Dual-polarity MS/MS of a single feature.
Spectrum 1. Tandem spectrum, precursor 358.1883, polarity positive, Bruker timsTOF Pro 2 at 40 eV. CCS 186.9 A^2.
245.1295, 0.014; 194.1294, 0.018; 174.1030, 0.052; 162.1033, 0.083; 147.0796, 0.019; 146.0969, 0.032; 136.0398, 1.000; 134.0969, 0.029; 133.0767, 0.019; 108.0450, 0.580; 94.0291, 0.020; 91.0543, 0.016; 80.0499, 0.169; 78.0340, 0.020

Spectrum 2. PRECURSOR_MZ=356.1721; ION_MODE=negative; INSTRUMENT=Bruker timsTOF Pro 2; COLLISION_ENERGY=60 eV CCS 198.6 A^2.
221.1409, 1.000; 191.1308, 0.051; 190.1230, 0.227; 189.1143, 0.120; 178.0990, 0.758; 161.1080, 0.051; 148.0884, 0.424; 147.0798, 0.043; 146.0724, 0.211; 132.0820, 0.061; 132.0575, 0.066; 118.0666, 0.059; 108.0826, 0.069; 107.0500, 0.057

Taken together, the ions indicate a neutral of 357.1810 from 358.1883 as [M+H]+, 357.1794 from 356.1721 as [M-H]-.
Chemical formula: C18H23N5O3. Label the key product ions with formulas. from the [M+H]+ precursor, 174.1030 C10H12N3+; 162.1033 C9H12N3+; 136.0398 C7H6NO2+; 108.0450 C6H6NO+; 80.0499 C5H6N+. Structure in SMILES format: COCc1n[nH]c(C2CN(C(=O)c3ncoc3C3CC3)CC2C2CC2)n1.
